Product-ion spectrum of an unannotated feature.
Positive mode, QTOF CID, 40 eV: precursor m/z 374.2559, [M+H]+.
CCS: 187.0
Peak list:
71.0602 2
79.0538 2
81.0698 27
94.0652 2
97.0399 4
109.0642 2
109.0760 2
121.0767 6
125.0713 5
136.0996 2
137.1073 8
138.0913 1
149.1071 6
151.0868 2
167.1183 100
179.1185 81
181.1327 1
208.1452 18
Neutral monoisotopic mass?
373.2478
Fragment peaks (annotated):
208.1452 C11H18N3O+, 179.1185 C10H15N2O+, 167.1183 C9H15N2O+, 149.1071 C9H13N2+, 137.1073 C8H13N2+, 125.0713 C6H9N2O+, 121.0767 C7H9N2+, 81.0698 C6H9+
Ion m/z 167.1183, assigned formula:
C9H15N2O+
What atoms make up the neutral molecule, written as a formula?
C20H31N5O2
Functional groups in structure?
secondary amine; pyrazole
Annotated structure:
C1CC(NCC2CCOC2c2ccnn2CC)CCC1c1nc(CC)no1
